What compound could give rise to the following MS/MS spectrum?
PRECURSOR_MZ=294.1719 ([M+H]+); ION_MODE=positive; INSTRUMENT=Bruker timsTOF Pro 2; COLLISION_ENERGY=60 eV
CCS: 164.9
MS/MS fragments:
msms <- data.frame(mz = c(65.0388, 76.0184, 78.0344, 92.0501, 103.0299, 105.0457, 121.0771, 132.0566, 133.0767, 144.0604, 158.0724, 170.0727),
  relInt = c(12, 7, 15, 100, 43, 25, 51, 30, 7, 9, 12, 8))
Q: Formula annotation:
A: C17H19N5
Q: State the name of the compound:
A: 2-(3-{[(6-methylpyridin-2-yl)amino]methyl}pyrrolidin-1-yl)pyridine-3-carbonitrile
Q: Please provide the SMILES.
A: c1(NCC2CCN(c3ncccc3C#N)C2)cccc(C)n1
